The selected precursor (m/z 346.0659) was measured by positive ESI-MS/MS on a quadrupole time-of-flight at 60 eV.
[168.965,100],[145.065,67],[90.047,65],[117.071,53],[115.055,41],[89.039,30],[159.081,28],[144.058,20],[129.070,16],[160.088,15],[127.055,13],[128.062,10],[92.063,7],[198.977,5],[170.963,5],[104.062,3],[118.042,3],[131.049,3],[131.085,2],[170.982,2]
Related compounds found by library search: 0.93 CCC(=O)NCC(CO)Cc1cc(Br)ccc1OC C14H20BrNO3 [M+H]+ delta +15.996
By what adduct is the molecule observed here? [M+H]+
Q: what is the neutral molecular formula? C14H20BrNO4
Fragment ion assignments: 168.965 C7H6Br+; 159.081 C11H11O+; 145.065 C10H9O+; 144.058 C10H8O+; 117.071 C9H9+; 115.055 C9H7+; 90.047 C7H6+; 89.039 C7H5+
Which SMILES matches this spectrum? COCC(=O)NCC(CO)Cc1cc(Br)ccc1OC
Give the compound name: N-{2-[(5-bromo-2-methoxyphenyl)methyl]-3-hydroxypropyl}-2-methoxyacetamide
